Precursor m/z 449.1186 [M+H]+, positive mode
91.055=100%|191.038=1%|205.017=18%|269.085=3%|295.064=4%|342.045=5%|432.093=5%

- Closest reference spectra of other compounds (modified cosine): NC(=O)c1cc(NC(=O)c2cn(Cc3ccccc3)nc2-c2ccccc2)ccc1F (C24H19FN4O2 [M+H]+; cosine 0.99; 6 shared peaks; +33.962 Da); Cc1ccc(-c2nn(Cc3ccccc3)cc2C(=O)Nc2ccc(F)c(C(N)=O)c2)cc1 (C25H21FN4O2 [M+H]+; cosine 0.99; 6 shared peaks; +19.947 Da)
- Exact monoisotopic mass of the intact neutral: 448.1102
- Which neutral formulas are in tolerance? C24H18ClFN4O2 (+2.4 ppm), C13H26ClFN6O4S2 (-3.6 ppm), C19H18F6N4S (-9.6 ppm); 330 CHNOPSFCl formulas within 10 ppm
- Determine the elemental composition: C24H18ClFN4O2
- Annotated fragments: 432.093 C24H16ClFN3O2+
- What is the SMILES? NC(=O)c1cc(NC(=O)c2cn(Cc3ccccc3)nc2-c2ccc(Cl)cc2)ccc1F
- MS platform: Bruker timsTOF Pro 2
- CE: 40 eV
- CCS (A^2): 199.1
